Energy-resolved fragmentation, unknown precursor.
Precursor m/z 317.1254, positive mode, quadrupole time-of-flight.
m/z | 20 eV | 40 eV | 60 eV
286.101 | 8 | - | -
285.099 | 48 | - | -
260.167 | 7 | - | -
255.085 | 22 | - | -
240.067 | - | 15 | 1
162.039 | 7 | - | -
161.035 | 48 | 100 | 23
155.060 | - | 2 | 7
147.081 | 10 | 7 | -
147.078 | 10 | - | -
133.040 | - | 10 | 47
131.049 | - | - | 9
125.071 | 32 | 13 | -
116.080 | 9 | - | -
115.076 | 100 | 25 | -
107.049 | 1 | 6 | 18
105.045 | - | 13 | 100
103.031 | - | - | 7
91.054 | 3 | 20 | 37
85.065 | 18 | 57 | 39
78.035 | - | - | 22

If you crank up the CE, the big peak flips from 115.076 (C6H11O2+) to 105.045 (C6H5N2+).
adduct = [M+H]+
formula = C15H16N4O4
name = 4-[3-(4-methoxyoxan-4-yl)-1,2,4-oxadiazol-5-yl]-2,3-dihydro-1H-1,3-benzodiazol-2-one
smiles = COC1(c2noc(-c3cccc4[nH]c(=O)[nH]c34)n2)CCOCC1
